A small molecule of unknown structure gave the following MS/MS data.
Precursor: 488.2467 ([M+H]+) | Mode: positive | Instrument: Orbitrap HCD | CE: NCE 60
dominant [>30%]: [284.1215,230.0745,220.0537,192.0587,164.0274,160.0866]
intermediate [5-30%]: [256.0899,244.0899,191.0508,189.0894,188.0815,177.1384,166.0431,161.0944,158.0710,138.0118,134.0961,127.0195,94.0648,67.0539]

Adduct [M+H]+ -> M = 488.2467 - 1.0073 = 487.2394 Da
Accurate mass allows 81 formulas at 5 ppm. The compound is C28H33N5OS (-2.4 ppm, 15 rings plus double bonds).
What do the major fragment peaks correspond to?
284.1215 C16H18N3S+, loss of C12H16N2O
256.0899 C14H14N3S+, loss of C14H20N2O
230.0745 C12H12N3S+, loss of C16H22N2O
220.0537 C10H10N3OS+, loss of C18H24N2
192.0587 C9H10N3S+, loss of C19H24N2O
164.0274 C7H6N3S+, loss of C21H28N2O
160.0866 C9H10N3+, loss of C19H24N2OS
Fragment-to-structure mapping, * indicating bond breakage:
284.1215 *C1CCCN(c2nccnc2Sc2ccc(C)cc2)C1
220.0537 *Sc1nccnc1N1CCCC(C(*)=O)C1
192.0587 *Sc1nccnc1N1CCCC(*)C1
160.0866 *c1nccnc1N1CCCC(*)C1
The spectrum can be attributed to 2-{3-[4-(3-METHYLPHENYL)PIPERAZINE-1-CARBONYL]PIPERIDIN-1-YL}-3-[(4-METHYLPHENYL)SULFANYL]PYRAZINE, C28H33N5OS, Cc1ccc(Sc2nccnc2N2CCCC(C(=O)N3CCN(c4cccc(C)c4)CC3)C2)cc1.
Some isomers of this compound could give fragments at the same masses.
